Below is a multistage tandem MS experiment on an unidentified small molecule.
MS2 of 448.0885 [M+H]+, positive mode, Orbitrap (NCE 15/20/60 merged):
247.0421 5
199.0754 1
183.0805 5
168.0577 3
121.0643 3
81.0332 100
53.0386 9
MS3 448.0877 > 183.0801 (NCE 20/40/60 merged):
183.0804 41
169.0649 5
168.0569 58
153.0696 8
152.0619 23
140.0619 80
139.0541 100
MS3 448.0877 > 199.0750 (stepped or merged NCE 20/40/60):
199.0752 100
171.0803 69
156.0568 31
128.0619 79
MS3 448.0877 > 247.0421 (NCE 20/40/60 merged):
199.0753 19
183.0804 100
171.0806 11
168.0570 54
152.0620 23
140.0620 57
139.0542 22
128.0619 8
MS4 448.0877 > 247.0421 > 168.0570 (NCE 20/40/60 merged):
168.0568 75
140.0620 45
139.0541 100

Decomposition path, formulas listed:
C21H22NO6S2+ -(C8H11NO5S2)-> C13H11O+
C21H22NO6S2+ -(C8H11NO3S)-> C13H11O3S+ -(CH3O2S)-> C12H8O+
Which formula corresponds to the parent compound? C21H21NO6S2
What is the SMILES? c1cc(-c2ccc(S(=O)(=O)N3CC(S(=O)(=O)Cc4ccco4)C3)cc2)ccc1OC
